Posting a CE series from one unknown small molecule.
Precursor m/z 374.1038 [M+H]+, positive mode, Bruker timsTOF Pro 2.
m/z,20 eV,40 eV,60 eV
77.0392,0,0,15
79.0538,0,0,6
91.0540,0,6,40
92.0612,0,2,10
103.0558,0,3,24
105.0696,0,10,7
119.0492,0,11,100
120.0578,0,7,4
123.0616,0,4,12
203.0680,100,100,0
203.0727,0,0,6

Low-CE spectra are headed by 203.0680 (C10H10F3O+); high-CE spectra are headed by 119.0492 (C8H7O+).
{"formula": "C17H18F3NO3S", "smiles": "Cc1ccc(S(=O)(=O)NCc2ccc(COCC(F)(F)F)cc2)cc1"}
